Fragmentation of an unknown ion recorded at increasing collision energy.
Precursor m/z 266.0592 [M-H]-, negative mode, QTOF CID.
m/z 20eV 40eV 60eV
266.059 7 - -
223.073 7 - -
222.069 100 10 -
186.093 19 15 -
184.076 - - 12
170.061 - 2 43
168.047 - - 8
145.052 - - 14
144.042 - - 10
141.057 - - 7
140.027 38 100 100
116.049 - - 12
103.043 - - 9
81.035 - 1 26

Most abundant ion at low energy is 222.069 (C12H13ClNO-); at high energy it is 140.027 (C7H7ClN-).
Question: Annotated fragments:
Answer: 222.069 C12H13ClNO-; 186.093 C12H12NO-; 184.076 C12H10NO-; 170.061 C11H8NO-; 140.027 C7H7ClN-; 81.035 C5H5O-
Question: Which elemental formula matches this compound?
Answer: C13H14ClNO3
Question: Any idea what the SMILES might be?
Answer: Cc1ccc(NC(=O)C2(C(=O)O)CC2C)cc1Cl
